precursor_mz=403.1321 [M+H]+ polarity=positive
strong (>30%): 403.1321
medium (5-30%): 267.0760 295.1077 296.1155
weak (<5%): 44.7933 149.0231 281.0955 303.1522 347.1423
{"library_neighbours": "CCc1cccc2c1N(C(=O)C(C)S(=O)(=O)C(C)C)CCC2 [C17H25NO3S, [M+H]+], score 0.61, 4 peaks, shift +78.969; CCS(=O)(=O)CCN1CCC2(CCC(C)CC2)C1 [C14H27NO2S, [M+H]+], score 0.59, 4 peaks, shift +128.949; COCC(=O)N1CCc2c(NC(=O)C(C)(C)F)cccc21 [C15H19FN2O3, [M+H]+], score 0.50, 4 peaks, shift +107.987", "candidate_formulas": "C20H22N2O5S (-0.3 ppm), C20H20ClFN4O2 (-2.6 ppm), C11H22F4N2O9 (-3.3 ppm); 91 CHNOPSFCl formulas within 5 ppm", "formula": "C20H22N2O5S", "fragments": "347.1423 C18H23N2O3S+; 296.1155 C17H16N2O3+; 295.1077 C17H15N2O3+; 281.0955 C13H17N2O3S+; 267.0760 C15H11N2O3+; 149.0231 C8H5O3+", "groups": "amide, aniline nitrogen, sulfonamide, benzene ring", "smiles": "CCCS(=O)(=O)N1CCCc2ccc(NC(=O)c3ccc4c(c3)OCO4)cc21", "instrument": "Orbitrap ID-X", "collision_energy": "NCE 20%"}
